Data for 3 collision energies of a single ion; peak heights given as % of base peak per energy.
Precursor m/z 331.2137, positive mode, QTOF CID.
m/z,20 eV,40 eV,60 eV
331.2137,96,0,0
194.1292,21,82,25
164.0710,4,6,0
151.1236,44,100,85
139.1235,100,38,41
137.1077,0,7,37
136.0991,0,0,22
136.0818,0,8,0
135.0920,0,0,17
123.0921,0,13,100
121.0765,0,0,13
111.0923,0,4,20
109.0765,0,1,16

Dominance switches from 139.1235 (C8H15N2+) to 123.0921 (C7H11N2+) across the collision energy range.
By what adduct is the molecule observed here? [M+H]+
Write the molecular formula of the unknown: C18H26N4O2
Record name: N-[(3,5-diethyl-1-methyl-1H-pyrazol-4-yl)methyl]-4H,5H,6H,7H,8H-furo[3,2-c]azepine-5-carboxamide
What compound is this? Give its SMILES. CCc1nn(C)c(CC)c1CNC(=O)N1CCCc2occc2C1
